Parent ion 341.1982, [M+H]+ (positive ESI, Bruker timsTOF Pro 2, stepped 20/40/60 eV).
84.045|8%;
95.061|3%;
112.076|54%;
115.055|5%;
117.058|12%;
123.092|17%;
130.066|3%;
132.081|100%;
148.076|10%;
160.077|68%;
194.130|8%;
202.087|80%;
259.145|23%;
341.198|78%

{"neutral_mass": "340.1899", "formula": "C19H24N4O2", "name": "N-[3-(4-methyl-1H-pyrazol-1-yl)propyl]-3-(2-oxo-1,2,3,4-tetrahydroquinolin-1-yl)propanamide", "smiles": "Cc1cnn(CCCNC(=O)CCN2C(=O)CCc3ccccc32)c1"}
